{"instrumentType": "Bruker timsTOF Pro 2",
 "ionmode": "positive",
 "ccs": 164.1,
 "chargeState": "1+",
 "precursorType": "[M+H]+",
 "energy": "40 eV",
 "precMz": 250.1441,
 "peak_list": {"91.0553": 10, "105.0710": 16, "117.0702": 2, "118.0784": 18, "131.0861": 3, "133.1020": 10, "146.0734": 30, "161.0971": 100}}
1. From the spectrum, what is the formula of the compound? C14H19NO3
2. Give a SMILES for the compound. OC(=O)CCNC(=O)c1ccc(C(C)(C)C)cc1
